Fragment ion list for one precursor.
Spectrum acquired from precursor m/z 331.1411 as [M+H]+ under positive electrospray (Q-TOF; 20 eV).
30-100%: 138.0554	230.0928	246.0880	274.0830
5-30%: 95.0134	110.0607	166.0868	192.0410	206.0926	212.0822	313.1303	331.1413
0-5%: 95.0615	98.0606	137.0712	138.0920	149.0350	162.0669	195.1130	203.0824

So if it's [M+H]+, the molecule itself is 331.1411 - 1.0073 = 330.1338 Da.
10 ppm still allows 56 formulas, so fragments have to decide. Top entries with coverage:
C14H23N2O5P -1.9 ppm, 99%
C16H18N4O4 +3.1 ppm, 100%
C10H19N8O3P +6.2 ppm, 100%
Fragment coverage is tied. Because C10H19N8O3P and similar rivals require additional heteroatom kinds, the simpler C16H18N4O4 is chosen (+3.1 ppm; RDBE 10).
Product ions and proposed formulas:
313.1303 C16H17N4O3+, loss of water (H2O)
274.0830 C13H12N3O4+, loss of C3H7N
246.0880 C12H12N3O3+, loss of C4H7NO
230.0928 C12H12N3O2+, loss of C4H7NO2
206.0926 C10H12N3O2+, loss of C6H7NO2
192.0410 C8H6N3O3+, loss of C8H13NO
166.0868 C9H12NO2+, loss of C7H7N3O2
138.0554 C7H8NO2+, loss of C9H11N3O2
110.0607 C6H8NO+, loss of C10H11N3O3
Fragment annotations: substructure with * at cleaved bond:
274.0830 *C(=O)C1(C(=O)NCc2noc(-c3ccco3)n2)CCC1
246.0880 *C1(C(=O)NCc2noc(-c3ccco3)n2)CCC1
192.0410 *C(=O)NCc1noc(-c2ccco2)n1
166.0868 *C(=O)C1(C(=O)NC2CC2)CCC1
The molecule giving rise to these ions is n1oc(-c2ccco2)nc1CNC(=O)C1(C(=O)NC2CC2)CCC1 (C16H18N4O4).
